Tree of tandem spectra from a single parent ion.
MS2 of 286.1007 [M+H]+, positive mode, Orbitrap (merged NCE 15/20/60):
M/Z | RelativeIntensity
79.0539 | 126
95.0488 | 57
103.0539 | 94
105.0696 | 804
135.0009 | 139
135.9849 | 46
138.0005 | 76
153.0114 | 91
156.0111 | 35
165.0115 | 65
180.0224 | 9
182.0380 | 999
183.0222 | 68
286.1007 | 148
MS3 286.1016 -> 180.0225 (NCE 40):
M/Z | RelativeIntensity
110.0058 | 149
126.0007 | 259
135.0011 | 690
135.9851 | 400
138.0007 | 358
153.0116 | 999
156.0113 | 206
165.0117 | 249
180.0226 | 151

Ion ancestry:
C15H16N3OS+ -(C8H10)-> C7H6N3OS+
Question: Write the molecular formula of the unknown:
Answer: C15H15N3OS
Question: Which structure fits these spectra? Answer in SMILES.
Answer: CC(NCc1nc(=O)c2sccc2[nH]1)c1ccccc1
